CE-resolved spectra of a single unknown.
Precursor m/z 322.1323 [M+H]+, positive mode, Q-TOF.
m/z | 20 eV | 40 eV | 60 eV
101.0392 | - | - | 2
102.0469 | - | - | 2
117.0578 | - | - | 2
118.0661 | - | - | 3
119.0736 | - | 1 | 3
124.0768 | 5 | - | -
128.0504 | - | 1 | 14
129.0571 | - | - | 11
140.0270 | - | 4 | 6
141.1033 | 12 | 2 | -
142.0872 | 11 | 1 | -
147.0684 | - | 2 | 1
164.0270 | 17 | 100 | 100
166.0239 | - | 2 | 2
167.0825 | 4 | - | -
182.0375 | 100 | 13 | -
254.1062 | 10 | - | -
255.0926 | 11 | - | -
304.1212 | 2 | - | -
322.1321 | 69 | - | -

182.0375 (C9H9ClNO+) rules the low-energy spectrum, and 164.0270 (C9H7ClN+) rules the high-energy one.
Fragments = 182.0375 C9H9ClNO+; 164.0270 C9H7ClN+; 141.1033 C7H13N2O+; 129.0571 C9H7N+; 128.0504 C9H6N+
Formula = C16H20ClN3O2
Smiles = CCNc1ccc(Cl)cc1C(=O)N1CC(NC(=O)C2CC2)C1
